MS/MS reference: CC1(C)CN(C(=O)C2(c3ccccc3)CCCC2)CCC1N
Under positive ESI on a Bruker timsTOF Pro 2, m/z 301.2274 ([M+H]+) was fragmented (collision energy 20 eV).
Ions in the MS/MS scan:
91.0548 5 C7H7+
112.1123 6 C7H14N+
145.1016 100 C11H13+
284.2021 46 C19H26NO+
301.2283 32 C19H29N2O+
